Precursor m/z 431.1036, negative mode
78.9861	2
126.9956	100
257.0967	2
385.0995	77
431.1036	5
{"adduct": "[M+HCOO]-", "candidate_formulas": "C12H21Cl2F5N4 (-2.5 ppm), C17H23ClN2O4S (-3.4 ppm), C18H23FO4S2 (+8.3 ppm), C16H23F4O2PS (-10.0 ppm); 163 CHNOPSFCl formulas within 10 ppm", "formula": "C17H23ClN2O4S", "fragments": "385.0995 C17H22ClN2O4S-, 126.9956 C6H4ClO-", "neutral_losses": "CH2O2 (formic acid from the adduct) to 385.0995", "smiles": "O(c1cccc(Cl)c1)C1CCN(C(=O)NCC2(CS(C)(=O)=O)CC2)C1", "instrument": "Bruker timsTOF Pro 2", "collision_energy": "20/40/60 eV combined", "ccs": "201.1"}
